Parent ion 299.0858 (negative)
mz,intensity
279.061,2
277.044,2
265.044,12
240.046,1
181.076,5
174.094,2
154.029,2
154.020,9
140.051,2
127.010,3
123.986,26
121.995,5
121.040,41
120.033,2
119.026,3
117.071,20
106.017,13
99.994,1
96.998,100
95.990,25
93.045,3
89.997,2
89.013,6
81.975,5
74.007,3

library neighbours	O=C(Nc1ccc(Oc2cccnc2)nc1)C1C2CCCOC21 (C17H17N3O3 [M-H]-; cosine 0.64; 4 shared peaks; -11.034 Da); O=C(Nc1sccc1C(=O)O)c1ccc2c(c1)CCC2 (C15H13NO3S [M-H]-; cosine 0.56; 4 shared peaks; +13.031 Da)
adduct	[M-H]-
candidate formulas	C16H16N2O2S (-0.6 ppm), C10H15F3N2O5 (-0.8 ppm), C10H22Cl2N4S (-3.8 ppm), C10H18F2N2O4S (-8.2 ppm); 48 CHNOPSFCl formulas within 10 ppm
formula	C16H16N2O2S
groups	amide; benzene ring; thiophene
smiles	CNC(=O)c1ccsc1NC(=O)c1ccc2c(c1)CCC2
instrument	Bruker timsTOF Pro 2
collision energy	60 eV
ccs	173.3
